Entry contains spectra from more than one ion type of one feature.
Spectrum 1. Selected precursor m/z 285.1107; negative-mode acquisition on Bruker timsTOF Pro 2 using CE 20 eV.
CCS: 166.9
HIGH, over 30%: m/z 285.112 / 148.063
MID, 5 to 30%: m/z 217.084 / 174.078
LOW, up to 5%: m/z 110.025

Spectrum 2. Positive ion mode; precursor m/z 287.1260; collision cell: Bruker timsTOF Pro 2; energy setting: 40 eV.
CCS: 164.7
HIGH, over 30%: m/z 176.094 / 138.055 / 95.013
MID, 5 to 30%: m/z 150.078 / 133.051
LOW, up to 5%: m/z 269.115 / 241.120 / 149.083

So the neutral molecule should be 286.1180 from 285.1107 as [M-H]-, 286.1187 from 287.1260 as [M+H]+.
Q: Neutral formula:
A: C13H14N6O2
Q: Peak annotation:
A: from the [M+H]+ precursor, 176.094 C8H10N5+, 150.078 C6H8N5+, 138.055 C7H8NO2+, 133.051 C6H5N4+, 95.013 C5H3O2+
Q: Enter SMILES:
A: c1nc(NCCNC(=O)c2ccco2)c2cnn(C)c2n1
Q: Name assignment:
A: N-[2-({1-methyl-1H-pyrazolo[3,4-d]pyrimidin-4-yl}amino)ethyl]furan-2-carboxamide
